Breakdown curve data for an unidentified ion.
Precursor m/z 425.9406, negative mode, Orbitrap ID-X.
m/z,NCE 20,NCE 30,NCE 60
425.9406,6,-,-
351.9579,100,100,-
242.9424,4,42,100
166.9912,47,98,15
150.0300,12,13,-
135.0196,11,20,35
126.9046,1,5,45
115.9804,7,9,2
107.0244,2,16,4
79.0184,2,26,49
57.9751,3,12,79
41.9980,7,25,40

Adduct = [M-H]-
Formula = C14H10IN3O3S
Smiles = O=C(CSc1nnc(-c2ccco2)o1)Nc1ccc(I)cc1
